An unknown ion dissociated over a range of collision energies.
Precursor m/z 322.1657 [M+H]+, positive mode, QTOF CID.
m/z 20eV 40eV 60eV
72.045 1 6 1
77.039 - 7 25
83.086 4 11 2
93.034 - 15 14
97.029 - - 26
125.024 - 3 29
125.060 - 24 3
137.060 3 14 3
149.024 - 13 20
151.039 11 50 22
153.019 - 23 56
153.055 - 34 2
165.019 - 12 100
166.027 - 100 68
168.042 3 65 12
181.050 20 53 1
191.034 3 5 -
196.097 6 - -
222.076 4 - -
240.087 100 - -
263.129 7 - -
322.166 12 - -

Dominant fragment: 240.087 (C11H14NO5+) at low energy, 165.019 (C8H5O4+) at high energy.
{"fragments": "240.087 C11H14NO5+, 181.050 C9H9O4+, 165.019 C8H5O4+, 153.055 C8H9O3+, 151.039 C8H7O3+, 149.024 C8H5O3+, 137.060 C8H9O2+, 125.060 C7H9O2+", "formula": "C17H23NO5", "smiles": "O(C(=O)c1ccc(OCC(=O)NC)c(OC)c1)C1CCCCC1"}
